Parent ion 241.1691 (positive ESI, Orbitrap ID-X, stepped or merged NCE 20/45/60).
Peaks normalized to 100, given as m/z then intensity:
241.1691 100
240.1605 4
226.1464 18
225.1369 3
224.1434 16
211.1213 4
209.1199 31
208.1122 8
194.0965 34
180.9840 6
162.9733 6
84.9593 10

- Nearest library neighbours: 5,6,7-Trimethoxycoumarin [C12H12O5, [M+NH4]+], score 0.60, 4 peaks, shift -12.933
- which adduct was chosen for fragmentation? [M+H]+
- Candidate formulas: C6H18F2N8 (-1.8 ppm), C16H20N2 (-3.4 ppm)
- Formula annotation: C16H20N2
- Which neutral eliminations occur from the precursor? CH3 (a methyl radical) to 226.1464
- Class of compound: Benzene and substituted derivatives / Biphenyls and derivatives
- In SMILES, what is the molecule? Cc1cc(-c2cc(C)c(N)c(C)c2)cc(C)c1N
- State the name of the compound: 3,3',5,5'-Tetramethylbenzidine
